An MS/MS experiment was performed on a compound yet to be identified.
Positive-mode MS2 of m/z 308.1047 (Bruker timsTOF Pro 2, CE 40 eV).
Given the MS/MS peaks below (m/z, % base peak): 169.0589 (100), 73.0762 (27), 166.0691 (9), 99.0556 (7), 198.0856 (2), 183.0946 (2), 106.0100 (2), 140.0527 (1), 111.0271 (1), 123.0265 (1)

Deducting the [M+H]+ adduct from the precursor gives 308.1047 - 1.0073 = 307.0974 Da.
Accurate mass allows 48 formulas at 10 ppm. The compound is C12H16F3N3OS (+2.6 ppm, 5 rings plus double bonds).
My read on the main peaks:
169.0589 C5H8F3N2O+, loss of C7H9NS
99.0556 C4H7N2O+, loss of C8H10F3NS
73.0762 C3H9N2+, loss of C9H8F3NOS
Substructures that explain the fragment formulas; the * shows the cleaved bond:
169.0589 *CCNC(=O)NCC(F)(F)F
99.0556 *CCNC(=O)NC*
Match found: C12H16F3N3OS / O=C(NCCN1CCc2sccc2C1)NCC(F)(F)F
